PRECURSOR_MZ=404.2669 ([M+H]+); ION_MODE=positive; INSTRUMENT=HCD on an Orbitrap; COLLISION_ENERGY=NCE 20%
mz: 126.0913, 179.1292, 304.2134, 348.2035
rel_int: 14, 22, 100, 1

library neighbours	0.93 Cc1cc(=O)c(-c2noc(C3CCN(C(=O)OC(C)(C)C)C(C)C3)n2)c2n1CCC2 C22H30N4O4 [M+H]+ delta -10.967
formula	C21H33N5O3
neutral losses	C5H8O2 (a Boc group, as isobutene + CO2) to 304.2134
smiles	CC(C)(C)OC(=O)N1CCC(CC(=O)N2C3CCC2CC(n2cncn2)C3)CC1
